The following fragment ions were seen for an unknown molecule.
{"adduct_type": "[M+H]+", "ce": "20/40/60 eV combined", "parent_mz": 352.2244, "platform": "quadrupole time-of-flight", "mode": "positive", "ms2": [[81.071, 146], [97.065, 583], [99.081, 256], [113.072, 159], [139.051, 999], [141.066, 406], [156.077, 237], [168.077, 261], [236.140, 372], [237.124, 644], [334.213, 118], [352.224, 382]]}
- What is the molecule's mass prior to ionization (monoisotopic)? 351.2158
- Ion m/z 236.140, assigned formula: C12H18N3O2+
- What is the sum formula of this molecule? C18H29N3O4
- What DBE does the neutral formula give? 6
- Substructures: amide, alcohol, pyrazole
- Top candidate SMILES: O(CC1CCCCO1)c1c(C(=O)NCCC2(O)CCC2)c(C)nn1C
